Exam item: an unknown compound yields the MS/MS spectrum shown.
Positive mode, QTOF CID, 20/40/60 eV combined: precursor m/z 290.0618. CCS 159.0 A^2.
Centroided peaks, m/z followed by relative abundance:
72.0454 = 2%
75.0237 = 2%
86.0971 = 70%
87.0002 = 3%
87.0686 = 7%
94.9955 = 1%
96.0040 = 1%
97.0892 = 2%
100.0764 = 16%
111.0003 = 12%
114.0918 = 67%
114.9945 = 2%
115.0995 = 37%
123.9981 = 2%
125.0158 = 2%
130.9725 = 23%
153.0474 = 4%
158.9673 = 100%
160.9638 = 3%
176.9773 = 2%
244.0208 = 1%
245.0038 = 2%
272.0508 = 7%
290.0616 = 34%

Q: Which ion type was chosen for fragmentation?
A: [M+H]+
Q: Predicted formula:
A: C12H16ClNO3S
Q: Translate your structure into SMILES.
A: CCNC(=O)C(C)(C)S(=O)(=O)c1ccc(Cl)cc1
